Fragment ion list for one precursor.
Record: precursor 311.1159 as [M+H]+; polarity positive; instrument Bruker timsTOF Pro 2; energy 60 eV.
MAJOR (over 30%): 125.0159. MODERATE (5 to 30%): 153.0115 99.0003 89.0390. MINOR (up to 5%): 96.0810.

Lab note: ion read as [M+H]+, so M = 311.1159 - 1.0073 = 310.1086 Da.
Of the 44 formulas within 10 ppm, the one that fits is C15H19ClN2O3 (+0.7 ppm, RDBE 7).
Product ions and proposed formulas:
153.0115 C8H6ClO+, loss of C7H14N2O2
125.0159 C7H6Cl+, loss of C8H14N2O3; chlorobenzyl
89.0390 C7H5+, loss of C8H15ClN2O3
Fragment-to-structure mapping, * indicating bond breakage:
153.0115 *C(=O)c1cccc(Cl)c1C
125.0159 *c1cccc(Cl)c1C
89.0390 *c1cccc(*)c1C
Result: 2-[1-(3-chloro-2-methylbenzoyl)-3-hydroxypiperidin-3-yl]acetamide | C15H19ClN2O3 | Cc1c(Cl)cccc1C(=O)N1CCCC(O)(CC(N)=O)C1
